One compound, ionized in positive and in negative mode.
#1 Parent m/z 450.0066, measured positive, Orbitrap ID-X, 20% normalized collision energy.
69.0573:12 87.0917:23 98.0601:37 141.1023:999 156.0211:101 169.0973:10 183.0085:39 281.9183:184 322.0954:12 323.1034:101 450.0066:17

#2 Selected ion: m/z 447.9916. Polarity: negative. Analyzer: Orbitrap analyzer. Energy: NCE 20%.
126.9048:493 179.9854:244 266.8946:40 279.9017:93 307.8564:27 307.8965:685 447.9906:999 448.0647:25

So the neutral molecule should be 448.9993 from 450.0066 as [M+H]+; 448.9989 from 447.9916 as [M-H]-.
Formula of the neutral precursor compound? C15H17ClIN3O3
Product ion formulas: from the [M-H]- precursor, 307.8965 C8H4ClINO2-; 279.9017 C7H4ClINO-; 266.8946 C6H3ClINO-; 179.9854 C8H3ClNO2-; 126.9048 I-
What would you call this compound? K-Ras(G12C) inhibitor 12
Which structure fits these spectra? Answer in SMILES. C(=C)C(=O)N1CCN(C(=O)CNc2cc(I)c(Cl)cc2O)CC1
